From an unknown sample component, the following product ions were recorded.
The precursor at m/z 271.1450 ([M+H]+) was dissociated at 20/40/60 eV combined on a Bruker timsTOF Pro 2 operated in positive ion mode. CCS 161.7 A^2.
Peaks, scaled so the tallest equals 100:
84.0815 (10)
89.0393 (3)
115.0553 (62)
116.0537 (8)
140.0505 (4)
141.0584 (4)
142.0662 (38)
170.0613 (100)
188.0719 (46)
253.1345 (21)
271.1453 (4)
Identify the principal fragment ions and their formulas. 253.1345 C16H17N2O+; 170.0613 C11H8NO+; 142.0662 C10H8N+; 141.0584 C10H7N+; 84.0815 C5H10N+
Interpret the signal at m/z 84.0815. C5H10N+
Candidate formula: C16H18N2O2
Which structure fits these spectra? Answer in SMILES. Cc1ccc2cccc(C(=O)N3CCCC3CO)c2n1
